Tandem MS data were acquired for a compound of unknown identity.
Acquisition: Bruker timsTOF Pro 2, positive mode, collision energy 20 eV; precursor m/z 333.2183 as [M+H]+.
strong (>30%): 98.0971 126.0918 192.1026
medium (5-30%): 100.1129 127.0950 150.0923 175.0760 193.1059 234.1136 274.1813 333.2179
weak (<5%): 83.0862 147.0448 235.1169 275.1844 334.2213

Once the [M+H]+ adduct is accounted for, M = 333.2183 - 1.0073 = 332.2110 Da.
Note: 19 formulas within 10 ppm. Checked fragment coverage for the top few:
C12H28N8OS +1.0 ppm, 95%
C19H28N2O3 +3.1 ppm, 93%
C14H29ClN6O +5.7 ppm, 91%
Candidate C19H28N2O3 preferred (+3.1 ppm, RDBE 7); candidates such as C12H28N8OS achieve the same coverage only with more heteroatom kinds.
MS2 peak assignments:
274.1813 C17H24NO2+, loss of C2H5NO
234.1136 C13H16NO3+, loss of C6H13N
192.1026 C11H14NO2+, loss of C8H15NO
175.0760 C11H11O2+, loss of C8H18N2O
126.0918 C7H12NO+, loss of C12H17NO2
100.1129 C6H14N+, loss of C13H15NO3
98.0971 C6H12N+, loss of C13H17NO3
Rough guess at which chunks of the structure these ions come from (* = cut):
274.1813 *C(CC(=O)N1CCCCC1C)c1ccccc1OCC
234.1136 *C(=O)CC(NC(C)=O)c1ccccc1OCC
192.1026 *C(NC(C)=O)c1ccccc1OCC
175.0760 *C(=O)CC(*)c1ccccc1OCC
The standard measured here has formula C19H28N2O3 and structure CCOc1ccccc1C(CC(=O)N1CCCCC1C)NC(C)=O.
